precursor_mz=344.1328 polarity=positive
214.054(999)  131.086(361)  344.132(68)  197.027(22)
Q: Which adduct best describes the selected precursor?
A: [M+H]+
Q: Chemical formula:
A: C19H21NO3S
Q: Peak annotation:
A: 214.054 C9H12NO3S+, 131.086 C10H11+
Q: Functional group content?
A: amide, sulfone, benzene ring
Q: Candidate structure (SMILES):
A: Cc1ccc(C(=O)NC2(C)Cc3ccccc3C2)cc1S(C)(=O)=O
Q: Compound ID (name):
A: 3-methanesulfonyl-4-methyl-N-(2-methyl-2,3-dihydro-1H-inden-2-yl)benzamide
Q: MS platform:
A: Bruker timsTOF Pro 2
Q: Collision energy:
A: 20 eV
Q: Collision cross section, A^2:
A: 185.7
